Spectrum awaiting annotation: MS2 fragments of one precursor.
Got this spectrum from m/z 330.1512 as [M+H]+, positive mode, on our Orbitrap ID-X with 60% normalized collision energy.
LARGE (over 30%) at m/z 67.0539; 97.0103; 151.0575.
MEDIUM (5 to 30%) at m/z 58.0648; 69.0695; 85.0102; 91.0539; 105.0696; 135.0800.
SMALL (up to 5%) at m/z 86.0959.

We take [M+H]+, so the intact neutral weighs 330.1512 - 1.0073 = 329.1439 Da.
Taking C19H23NO2S from the 23 candidates at 5 ppm (-3.1 ppm error, RDBE 9).
My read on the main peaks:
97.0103 C5H5S+, loss of C14H19NO2
91.0539 C7H7+, loss of C12H17NO2S
86.0959 C5H12N+, loss of C14H12O2S
69.0695 C5H9+, loss of C14H15NO2S
67.0539 C5H7+, loss of C14H17NO2S
58.0648 C3H8N+, loss of C16H16O2S
Pieces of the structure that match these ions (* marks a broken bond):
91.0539 *c1ccc(C)cc1
The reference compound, Cc1ccc(-c2ccc(S(=O)(=O)N3CCCCCC3)cc2)cc1, has the formula C19H23NO2S.
